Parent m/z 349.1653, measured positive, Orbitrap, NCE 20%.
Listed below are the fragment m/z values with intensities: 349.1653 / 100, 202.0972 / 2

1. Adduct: [M+H]+
2. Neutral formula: C20H20N4O2
3. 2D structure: CCc1cc(=O)n(CC(=O)Nc2ccccc2C)c(-c2ccncc2)n1
